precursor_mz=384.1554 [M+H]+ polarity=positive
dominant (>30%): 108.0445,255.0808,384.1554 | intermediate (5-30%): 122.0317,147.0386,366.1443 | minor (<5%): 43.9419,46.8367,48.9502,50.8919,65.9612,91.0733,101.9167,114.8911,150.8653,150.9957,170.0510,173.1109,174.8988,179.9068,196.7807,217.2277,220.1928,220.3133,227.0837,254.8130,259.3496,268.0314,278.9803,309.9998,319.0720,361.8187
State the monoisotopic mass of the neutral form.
383.1481
Which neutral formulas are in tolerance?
C20H21N3O5 (0.0 ppm), C11H23F2N9S2 (-1.2 ppm), C13H18F5N7O (-3.1 ppm); 100 CHNOPSFCl formulas within 10 ppm
Formula:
C20H21N3O5
What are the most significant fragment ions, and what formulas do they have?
366.1443 C20H20N3O4+; 319.0720 C18H11N2O4+; 108.0445 C6H6NO+
What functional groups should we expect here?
carboxylic acid; amide; methoxy; benzene ring; pyridine; piperidine
Candidate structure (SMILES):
COc1ccnc(C(=O)Nc2ccc(C(=O)N3CCC(C(=O)O)CC3)cc2)c1
Instrument:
Bruker timsTOF Pro 2
Energy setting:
stepped 20/40/60 eV
Collision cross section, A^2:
222.6
